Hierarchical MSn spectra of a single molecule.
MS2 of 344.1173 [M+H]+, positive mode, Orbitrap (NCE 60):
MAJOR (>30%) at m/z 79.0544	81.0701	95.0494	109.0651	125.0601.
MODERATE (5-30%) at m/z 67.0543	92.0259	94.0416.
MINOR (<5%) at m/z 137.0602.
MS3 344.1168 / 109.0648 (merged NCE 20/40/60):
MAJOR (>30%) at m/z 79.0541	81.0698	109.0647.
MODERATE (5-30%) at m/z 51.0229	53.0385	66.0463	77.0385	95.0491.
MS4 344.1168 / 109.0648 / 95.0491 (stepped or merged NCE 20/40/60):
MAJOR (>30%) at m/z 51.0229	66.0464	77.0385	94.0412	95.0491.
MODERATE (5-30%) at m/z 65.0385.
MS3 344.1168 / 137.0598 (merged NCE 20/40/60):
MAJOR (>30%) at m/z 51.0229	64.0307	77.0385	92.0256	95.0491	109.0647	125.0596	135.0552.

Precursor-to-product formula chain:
C15H22NO6S+, minus C8H13NO5S gives C7H9O+, minus CH2 gives C6H7O+
C15H22NO6S+, minus C7H13NO4S gives C8H9O2+
Candidate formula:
C15H21NO6S
Annotated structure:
COc1ccc(OC)c(S(=O)(=O)NC2(CC(=O)O)CCCC2)c1
